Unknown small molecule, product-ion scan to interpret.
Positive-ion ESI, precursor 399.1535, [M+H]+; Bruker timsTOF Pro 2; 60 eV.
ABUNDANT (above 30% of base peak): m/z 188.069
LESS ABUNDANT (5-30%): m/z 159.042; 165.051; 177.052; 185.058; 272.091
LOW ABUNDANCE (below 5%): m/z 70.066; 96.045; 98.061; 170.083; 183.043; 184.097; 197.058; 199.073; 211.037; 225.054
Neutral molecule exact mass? 398.1453
Best-matching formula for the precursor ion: C19H22F3N2O4+
Determine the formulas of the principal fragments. 188.069 C9H9F3N+; 185.058 C10H8F3+; 165.051 C10H7F2+
Formula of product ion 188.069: C9H9F3N+
Precursor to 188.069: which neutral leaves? C10H13NO4
Which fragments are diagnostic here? 70.066 = pyrrolinium (proline/pyrrolidine immonium)
Candidate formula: C19H21F3N2O4
Rings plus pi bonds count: 9
Which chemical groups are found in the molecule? carboxylic acid; amide; lactam; benzene ring; pyrrolidine; trifluoromethyl
Compound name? 1-{1-methyl-6-oxo-2-[4-(trifluoromethyl)phenyl]piperidine-3-carbonyl}pyrrolidine-3-carboxylic acid
Best-matching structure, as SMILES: CN1C(=O)CCC(C(=O)N2CCC(C(=O)O)C2)C1c1ccc(C(F)(F)F)cc1
